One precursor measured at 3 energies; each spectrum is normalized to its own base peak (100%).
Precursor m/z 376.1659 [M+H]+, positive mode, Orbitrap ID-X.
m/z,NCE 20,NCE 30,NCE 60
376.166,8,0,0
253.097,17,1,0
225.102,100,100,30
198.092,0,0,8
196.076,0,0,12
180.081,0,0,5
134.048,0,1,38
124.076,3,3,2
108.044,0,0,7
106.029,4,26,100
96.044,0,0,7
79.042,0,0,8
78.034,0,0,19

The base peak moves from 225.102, C14H13N2O+, at the lowest energy to 106.029, C6H4NO+, at the highest.
{"fragments": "253.097 C15H13N2O2+; 225.102 C14H13N2O+; 134.048 C7H6N2O+; 106.029 C6H4NO+; 78.034 C5H4N+", "formula": "C22H21N3O3", "smiles": "c1(C(=O)NC(Cc2ccccc2)C(=O)Nc2ccc(OC)cc2)cccnc1"}
